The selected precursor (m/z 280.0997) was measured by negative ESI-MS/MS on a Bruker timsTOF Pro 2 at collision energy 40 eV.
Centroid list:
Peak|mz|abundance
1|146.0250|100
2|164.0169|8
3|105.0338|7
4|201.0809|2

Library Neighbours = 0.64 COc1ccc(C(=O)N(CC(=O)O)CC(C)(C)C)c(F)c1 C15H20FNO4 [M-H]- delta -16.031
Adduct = [M-H]-
Formula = C14H16FNO4
Smiles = COc1ccc(C(=O)N(CC(=O)O)CC2CC2)c(F)c1
